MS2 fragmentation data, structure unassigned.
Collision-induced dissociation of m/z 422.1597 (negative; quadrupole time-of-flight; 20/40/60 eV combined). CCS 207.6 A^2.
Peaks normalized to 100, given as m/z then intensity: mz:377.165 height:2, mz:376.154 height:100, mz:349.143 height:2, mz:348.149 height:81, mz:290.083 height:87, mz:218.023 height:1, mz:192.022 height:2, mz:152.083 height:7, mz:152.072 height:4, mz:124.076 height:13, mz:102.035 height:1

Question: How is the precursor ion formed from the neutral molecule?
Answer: [M+HCOO]-
Question: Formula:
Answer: C18H24ClN5O2
Question: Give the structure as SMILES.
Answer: CN(C)CC(NC(=O)c1cn(C2CCOCC2)nn1)c1ccc(Cl)cc1
